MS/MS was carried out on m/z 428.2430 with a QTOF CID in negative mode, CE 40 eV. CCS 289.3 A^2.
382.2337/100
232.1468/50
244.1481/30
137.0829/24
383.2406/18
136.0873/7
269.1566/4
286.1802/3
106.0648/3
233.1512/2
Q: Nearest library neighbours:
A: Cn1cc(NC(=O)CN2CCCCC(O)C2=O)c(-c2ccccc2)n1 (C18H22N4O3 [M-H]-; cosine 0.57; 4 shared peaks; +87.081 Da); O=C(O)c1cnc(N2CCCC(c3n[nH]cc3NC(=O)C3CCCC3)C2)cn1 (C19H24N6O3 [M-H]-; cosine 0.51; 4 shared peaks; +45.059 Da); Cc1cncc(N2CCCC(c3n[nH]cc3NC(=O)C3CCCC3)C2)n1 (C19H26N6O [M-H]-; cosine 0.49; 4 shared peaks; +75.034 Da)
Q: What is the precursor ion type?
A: [M+HCOO]-
Q: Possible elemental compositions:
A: C18H38ClNO5 (+2.5 ppm), C22H35F2NS (-2.7 ppm), C20H29N7O (+3.8 ppm), C19H33N3O5 (+7.2 ppm); 37 CHNOPSFCl formulas within 10 ppm
Q: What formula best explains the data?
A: C20H29N7O
Q: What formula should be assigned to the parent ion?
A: C21H30N7O3-
Q: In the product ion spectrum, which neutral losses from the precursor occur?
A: CH2O2 (formic acid from the adduct) to 382.2337
Q: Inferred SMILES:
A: CN(C)c1nccc(N2CCCC(c3n[nH]cc3NC(=O)C3CCCC3)C2)n1
